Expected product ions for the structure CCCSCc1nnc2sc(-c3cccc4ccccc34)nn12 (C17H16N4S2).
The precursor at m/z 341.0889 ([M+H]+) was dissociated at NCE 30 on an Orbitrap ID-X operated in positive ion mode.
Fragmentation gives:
83.9902 (84)
154.0650 (12)
171.0266 (4)
210.0374 (33)
237.0483 (8)
265.0543 (100)
266.0621 (6)
341.0886 (19)
